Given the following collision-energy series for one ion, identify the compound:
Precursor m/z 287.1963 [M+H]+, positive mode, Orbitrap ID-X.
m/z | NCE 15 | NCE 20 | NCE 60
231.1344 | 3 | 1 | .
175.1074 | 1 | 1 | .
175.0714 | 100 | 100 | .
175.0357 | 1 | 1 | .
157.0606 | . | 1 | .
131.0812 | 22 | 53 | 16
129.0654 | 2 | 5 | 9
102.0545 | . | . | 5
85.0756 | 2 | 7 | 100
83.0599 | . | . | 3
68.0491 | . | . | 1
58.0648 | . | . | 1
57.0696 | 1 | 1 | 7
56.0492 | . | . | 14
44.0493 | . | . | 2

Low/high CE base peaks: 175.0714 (C6H11N2O4+) / 85.0756 (C4H9N2+).
{"fragments": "175.0714 C6H11N2O4+, 131.0812 C5H11N2O2+, 85.0756 C4H9N2+, 56.0492 C3H6N+", "formula": "C14H26N2O4", "smiles": "C1CNC(C(=O)OC(C)(C)C)CN1C(=O)OC(C)(C)C"}
